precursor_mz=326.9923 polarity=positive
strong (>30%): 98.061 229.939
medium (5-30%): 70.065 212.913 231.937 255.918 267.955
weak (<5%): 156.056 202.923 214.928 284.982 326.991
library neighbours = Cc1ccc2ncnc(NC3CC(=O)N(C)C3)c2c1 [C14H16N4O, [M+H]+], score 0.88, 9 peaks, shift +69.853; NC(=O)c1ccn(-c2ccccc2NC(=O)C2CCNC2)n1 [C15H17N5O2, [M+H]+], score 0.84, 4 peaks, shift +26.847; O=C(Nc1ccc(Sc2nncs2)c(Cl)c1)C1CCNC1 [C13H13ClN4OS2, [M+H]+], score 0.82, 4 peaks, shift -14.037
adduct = [M+H]+
neutral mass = 325.9837
formula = C11H11BrN4OS
fragments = 229.939 C6H5BrN3S+; 212.913 C6H2BrN2S+; 98.061 C5H8NO+
diagnostic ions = 70.065 = pyrrolinium (proline/pyrrolidine immonium)
smiles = N(c1ncnc2cc(Br)sc12)C1CC(=O)N(C)C1
name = (4S)-4-({6-bromothieno[3,2-d]pyrimidin-4-yl}amino)-1-methylpyrrolidin-2-one
instrument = Bruker timsTOF Pro 2
collision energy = 40 eV
ccs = 170.1
